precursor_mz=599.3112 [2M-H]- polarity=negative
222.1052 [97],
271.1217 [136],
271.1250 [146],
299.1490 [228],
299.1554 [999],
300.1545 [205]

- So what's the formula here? C16H20N4O2
- Parent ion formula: C32H39N8O4-
- Determine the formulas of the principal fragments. 271.1217 C14H15N4O2-
- Calc. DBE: 9
- SMILES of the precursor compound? CCn1cnc(C(=O)N2CCCCC2c2cccc(O)c2)n1
- What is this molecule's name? 3-[1-(1-ethyl-1H-1,2,4-triazole-3-carbonyl)piperidin-2-yl]phenol
- Instrument: Bruker timsTOF Pro 2
- CE: 40 eV
- Collision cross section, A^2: 236.3
